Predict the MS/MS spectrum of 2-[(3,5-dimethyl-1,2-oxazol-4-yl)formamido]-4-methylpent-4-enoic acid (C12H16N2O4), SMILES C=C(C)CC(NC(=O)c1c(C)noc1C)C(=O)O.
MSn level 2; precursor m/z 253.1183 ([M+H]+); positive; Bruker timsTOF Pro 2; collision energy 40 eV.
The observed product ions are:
141.0667/4; 124.0398/75; 113.0603/2; 97.0277/2; 95.0503/7; 82.0290/100
CCS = 153.9
